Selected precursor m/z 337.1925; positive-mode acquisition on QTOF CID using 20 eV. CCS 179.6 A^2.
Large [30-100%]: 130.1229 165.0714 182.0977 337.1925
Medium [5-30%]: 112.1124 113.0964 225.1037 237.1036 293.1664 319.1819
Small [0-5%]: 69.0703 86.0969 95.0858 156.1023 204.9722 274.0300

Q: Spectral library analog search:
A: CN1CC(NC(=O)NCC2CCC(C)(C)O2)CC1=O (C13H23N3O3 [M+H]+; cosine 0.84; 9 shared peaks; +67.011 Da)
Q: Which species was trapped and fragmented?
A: [M+H]+
Q: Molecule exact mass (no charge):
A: 336.1849
Q: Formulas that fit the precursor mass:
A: C18H25FN2O3 (+0.9 ppm), C13H29ClN6S (-3.2 ppm), C18H25F5 (-7.2 ppm); 30 CHNOPSFCl formulas within 10 ppm
Q: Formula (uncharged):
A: C18H25FN2O3
Q: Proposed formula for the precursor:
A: C18H26FN2O3+
Q: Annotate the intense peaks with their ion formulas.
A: 319.1819 C18H24FN2O2+; 237.1036 C12H14FN2O2+; 182.0977 C10H13FNO+; 165.0714 C10H10FO+; 130.1229 C7H16NO+
Q: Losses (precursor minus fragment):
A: H2O (water) to 319.1819
Q: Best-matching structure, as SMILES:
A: O(c1cccc(CNC(=O)NCC2CC(C)OC2C)c1F)C1CC1
